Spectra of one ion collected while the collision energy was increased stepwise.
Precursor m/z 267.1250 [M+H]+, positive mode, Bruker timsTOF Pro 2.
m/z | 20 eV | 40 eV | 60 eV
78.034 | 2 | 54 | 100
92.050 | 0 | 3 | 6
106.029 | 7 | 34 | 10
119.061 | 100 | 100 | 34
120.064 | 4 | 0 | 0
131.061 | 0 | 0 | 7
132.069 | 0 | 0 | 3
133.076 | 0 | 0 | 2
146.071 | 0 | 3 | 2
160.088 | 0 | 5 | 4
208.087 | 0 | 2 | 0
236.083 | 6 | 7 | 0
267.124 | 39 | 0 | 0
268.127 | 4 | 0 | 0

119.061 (C7H7N2+) dominates at low energy and 78.034 (C5H4N+) at high energy.
Fragments: 119.061 C7H7N2+, 106.029 C6H4NO+, 78.034 C5H4N+
Formula: C15H14N4O
Name: N-methyl-N-(1-methyl-1H-1,3-benzodiazol-2-yl)pyridine-3-carboxamide
Smiles: CN(C(=O)c1cccnc1)c1nc2ccccc2n1C
